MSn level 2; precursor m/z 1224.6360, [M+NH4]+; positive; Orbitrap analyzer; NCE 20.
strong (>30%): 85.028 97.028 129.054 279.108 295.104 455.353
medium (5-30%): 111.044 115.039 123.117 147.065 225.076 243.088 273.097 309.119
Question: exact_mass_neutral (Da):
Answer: 1206.6033
Question: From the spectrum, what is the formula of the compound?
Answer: C58H94O26
Question: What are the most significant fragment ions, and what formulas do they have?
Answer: 455.353 C30H47O3+, 129.054 C6H9O3+, 115.039 C5H7O3+, 97.028 C5H5O2+, 85.028 C4H5O2+
Question: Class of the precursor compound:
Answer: Prenol lipids / Triterpenoids
Question: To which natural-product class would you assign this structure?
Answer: Terpenoids > Triterpenoids
Question: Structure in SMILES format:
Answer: C1(C)OC(OC2C(OC3CCC4(C)C(CCC5(C)C4CCC4C6C(C)(O)CC(C=C(C)C)OC67CC45CO7)C3(C)C)OCC(O)C2OC2OC(COC3OC(CO)C(O)C(O)C3O)C(O)C(O)C2OC2OCC(O)C(O)C2O)C(O)C(O)C1O
Question: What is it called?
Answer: Jujuboside A
Question: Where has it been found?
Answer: Ziziphus jujuba, Ziziphus spina-christi and others
